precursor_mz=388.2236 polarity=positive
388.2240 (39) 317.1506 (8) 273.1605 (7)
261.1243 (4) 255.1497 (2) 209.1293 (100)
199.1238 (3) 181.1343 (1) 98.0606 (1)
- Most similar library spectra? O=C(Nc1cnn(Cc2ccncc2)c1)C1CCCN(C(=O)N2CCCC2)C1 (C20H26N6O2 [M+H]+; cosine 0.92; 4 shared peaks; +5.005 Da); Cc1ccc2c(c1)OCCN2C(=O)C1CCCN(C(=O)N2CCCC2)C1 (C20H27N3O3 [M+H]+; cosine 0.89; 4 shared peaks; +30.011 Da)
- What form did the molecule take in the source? [M+H]+
- Neutral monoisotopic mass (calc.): 387.2158
- Based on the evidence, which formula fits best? C21H29N3O4
- Enter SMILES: CC(Cc1ccc(NC(=O)C2CCCN(C(=O)N3CCCC3)C2)cc1)C(=O)O
- MS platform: Bruker timsTOF Pro 2
- Collision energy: 20 eV
- CCS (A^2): 205.9
